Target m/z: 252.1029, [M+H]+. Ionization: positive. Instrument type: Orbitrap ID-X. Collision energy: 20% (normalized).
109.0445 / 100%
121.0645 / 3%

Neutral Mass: 251.0958
Formula: C13H14FNO3
Smiles: O=C(O)C1(C(=O)N(C)Cc2ccc(F)cc2)CC1
